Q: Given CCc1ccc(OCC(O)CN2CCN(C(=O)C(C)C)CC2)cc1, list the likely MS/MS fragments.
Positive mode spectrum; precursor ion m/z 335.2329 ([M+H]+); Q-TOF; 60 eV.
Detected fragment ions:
105.070 999 C8H9+
99.092 975 C5H11N2+
79.054 438 C6H7+
70.066 393 C4H8N+
84.068 381 C4H8N2+
83.061 287 C4H7N2+
103.054 262 C8H7+
140.107 257 C8H14NO+
114.092 252 C6H12NO+
77.039 244 C6H5+
125.107 226 C7H13N2+
91.054 222 C7H7+
Collision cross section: 191.5
